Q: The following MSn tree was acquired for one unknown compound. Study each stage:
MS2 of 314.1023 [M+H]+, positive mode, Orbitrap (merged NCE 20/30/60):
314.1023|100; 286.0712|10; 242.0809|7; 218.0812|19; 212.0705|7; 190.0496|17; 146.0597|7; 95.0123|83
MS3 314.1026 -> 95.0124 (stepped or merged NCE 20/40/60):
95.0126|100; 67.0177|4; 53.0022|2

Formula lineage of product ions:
C17H16NO5+ -(C12H13NO3)-> C5H3O2+
1. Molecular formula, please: C17H15NO5
2. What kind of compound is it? Benzofurans
3. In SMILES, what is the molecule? CCOC(=O)c1oc2ccc(NC(=O)c3ccco3)cc2c1C
